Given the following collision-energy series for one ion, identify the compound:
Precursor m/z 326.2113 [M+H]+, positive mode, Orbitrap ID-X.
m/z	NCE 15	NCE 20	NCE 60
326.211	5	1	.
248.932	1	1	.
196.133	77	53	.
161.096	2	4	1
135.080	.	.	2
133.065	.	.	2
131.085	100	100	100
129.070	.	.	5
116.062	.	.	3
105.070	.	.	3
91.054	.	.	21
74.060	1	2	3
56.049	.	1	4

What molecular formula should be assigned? C21H27NO2
Resolved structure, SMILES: CCc1ccccc1OCC(O)CNC1CCCc2ccccc21
